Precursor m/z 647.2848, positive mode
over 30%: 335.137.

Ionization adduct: [2M+Na]+
Neutral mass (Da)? 312.1474
Based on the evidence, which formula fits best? C18H20N2O3
Can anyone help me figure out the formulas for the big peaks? 335.137 C18H20N2NaO3+
Which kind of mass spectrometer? Bruker timsTOF Pro 2
Which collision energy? 20/40/60 eV combined
Collision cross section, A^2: 244.0
